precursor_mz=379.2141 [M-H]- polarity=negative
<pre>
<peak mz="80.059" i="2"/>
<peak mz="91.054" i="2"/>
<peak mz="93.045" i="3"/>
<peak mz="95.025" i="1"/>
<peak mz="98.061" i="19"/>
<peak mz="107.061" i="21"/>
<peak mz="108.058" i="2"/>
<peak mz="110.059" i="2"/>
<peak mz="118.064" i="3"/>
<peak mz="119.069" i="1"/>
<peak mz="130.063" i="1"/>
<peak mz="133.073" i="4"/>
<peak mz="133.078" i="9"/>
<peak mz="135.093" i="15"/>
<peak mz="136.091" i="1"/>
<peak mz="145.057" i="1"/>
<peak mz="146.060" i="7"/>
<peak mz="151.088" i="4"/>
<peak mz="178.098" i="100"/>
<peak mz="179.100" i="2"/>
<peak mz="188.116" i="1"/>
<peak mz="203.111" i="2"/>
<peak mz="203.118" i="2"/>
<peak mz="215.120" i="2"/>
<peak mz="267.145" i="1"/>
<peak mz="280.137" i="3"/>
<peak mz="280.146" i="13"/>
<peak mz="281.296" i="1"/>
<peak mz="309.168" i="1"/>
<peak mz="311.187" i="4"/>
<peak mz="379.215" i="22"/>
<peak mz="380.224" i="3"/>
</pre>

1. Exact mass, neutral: 380.2212
2. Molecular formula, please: C22H28N4O2
3. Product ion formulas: 311.187 C18H23N4O-; 280.146 C17H18N3O-; 178.098 C9H12N3O-; 146.060 C9H8NO-; 135.093 C8H11N2-; 133.078 C8H9N2-; 107.061 C6H7N2-; 98.061 C5H8NO-
4. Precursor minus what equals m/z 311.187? C4H4O
5. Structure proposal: CC1CCc2n[nH]cc2C1C(=O)NCc1ccccc1CN(C)C(=O)C1CC1
6. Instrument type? Bruker timsTOF Pro 2
7. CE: 40 eV
8. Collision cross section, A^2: 200.8
